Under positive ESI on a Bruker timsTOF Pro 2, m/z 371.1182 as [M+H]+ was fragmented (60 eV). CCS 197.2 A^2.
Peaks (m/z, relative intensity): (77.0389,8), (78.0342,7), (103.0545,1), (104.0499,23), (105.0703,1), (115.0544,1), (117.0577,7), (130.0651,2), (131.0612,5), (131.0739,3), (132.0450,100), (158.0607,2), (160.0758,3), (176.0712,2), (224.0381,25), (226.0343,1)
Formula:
C18H18N4O3S
Resolved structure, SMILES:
O=C(NCc1nc2ccccc2[nH]1)c1ccc(N2CCCS2(=O)=O)cc1
Name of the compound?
N-[(1H-1,3-benzodiazol-2-yl)methyl]-4-(1,1-dioxo-1lambda6,2-thiazolidin-2-yl)benzamide
